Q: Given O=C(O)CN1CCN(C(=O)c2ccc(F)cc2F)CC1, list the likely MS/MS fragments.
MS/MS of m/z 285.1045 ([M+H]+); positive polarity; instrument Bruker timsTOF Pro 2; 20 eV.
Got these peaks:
major (above 30% of base peak): [141.015 [C7H3F2O+] 285.105 [C13H15F2N2O3+]]
moderate (5-30%): [99.092 [C5H11N2+] 184.056 [C9H8F2NO+] 239.099 [C12H13F2N2O+] 242.063 [C11H10F2NO3+]]
CCS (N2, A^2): 165.9
